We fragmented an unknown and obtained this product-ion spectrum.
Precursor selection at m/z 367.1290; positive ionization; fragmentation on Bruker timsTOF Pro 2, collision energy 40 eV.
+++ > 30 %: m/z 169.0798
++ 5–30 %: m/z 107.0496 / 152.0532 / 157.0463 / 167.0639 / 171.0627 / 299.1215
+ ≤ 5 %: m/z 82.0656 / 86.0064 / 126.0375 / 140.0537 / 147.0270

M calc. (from [M+H]+): 367.1290 - 1.0073 = 366.1217 Da
Elemental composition C18H20F2N2O2S (+1.0 ppm, RDBE 9), picked from 118 formulas within 10 ppm.
Interpretation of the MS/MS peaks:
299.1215 C17H19N2OS+, loss of CH2F2O
171.0627 C9H9F2O+, loss of C9H12N2OS
169.0798 C8H13N2S+, loss of C10H8F2O2
167.0639 C8H11N2S+, loss of C10H10F2O2
157.0463 C8H7F2O+, loss of C10H14N2OS
152.0532 C8H10NS+, loss of C10H11F2NO2
107.0496 C7H7O+, loss of C11H14F2N2OS; hydroxybenzyl
The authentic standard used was 3-[4-(difluoromethoxy)phenyl]-1-[4-(1,3-thiazol-2-yl)piperidin-1-yl]propan-1-one, C18H20F2N2O2S, SMILES O=C(CCc1ccc(OC(F)F)cc1)N1CCC(c2nccs2)CC1.
